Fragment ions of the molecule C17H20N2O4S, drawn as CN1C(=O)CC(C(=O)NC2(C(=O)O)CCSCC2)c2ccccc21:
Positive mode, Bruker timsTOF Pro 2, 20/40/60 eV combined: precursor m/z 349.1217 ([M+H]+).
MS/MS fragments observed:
160.077	1.00 "C10H10NO+"
303.117	0.72 "C16H19N2O2S+"
116.054	0.31 "C5H10NS+"
132.082	0.30 "C9H10N+"
331.111	0.09 "C17H19N2O3S+"
